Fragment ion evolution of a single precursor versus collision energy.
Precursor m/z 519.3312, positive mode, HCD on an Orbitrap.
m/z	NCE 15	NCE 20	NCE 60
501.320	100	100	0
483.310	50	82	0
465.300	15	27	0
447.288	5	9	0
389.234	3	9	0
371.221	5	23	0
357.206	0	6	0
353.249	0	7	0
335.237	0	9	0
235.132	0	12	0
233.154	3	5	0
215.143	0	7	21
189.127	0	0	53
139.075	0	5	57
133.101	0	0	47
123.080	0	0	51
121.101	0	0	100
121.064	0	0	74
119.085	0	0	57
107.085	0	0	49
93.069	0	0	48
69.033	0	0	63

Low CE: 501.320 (C30H45O6+) most intense. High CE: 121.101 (C9H13+) most intense.
Adduct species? [M+H]+. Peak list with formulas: 501.320 C30H45O6+; 483.310 C30H43O5+; 465.300 C30H41O4+; 371.221 C23H31O4+; 235.132 C14H19O3+; 215.143 C15H19O+; 189.127 C13H17O+; 139.075 C8H11O2+. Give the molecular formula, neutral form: C30H46O7. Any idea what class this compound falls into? Prenol lipids. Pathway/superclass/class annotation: Terpenoids > Triterpenoids. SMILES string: C(C(=O)CC(C)C1CC(O)C2(C)C3=C(C(=O)CC12C)C1(C)CCC(O)C(C)(C)C1CC3O)C(C)C(=O)O. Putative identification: Ganoderic Acid C2.
